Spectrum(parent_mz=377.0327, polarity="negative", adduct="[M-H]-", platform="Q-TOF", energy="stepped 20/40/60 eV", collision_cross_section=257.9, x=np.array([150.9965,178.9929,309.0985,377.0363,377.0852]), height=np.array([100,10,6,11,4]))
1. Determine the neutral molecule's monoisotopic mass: 378.0398
2. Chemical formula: C16H9F3N4O2S
3. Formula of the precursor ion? C16H8F3N4O2S-
4. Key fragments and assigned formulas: 150.9965 C6H3N2OS-
5. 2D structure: O=c1c2ccsc2ncn1Cc1nc(-c2ccc(C(F)(F)F)cc2)no1
